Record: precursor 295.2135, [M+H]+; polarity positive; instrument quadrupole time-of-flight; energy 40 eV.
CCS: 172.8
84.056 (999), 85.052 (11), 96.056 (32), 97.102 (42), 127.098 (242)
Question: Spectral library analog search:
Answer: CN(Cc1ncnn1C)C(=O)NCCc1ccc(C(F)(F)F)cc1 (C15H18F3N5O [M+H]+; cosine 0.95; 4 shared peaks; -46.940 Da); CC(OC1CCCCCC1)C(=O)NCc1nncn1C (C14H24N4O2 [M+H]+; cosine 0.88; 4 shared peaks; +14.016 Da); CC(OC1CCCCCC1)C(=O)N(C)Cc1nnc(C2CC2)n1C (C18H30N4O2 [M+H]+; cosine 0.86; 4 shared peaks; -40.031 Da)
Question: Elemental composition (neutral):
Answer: C15H26N4O2
Question: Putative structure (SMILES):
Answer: CC(OC1CCCCCC1)C(=O)N(C)Cc1ncnn1C
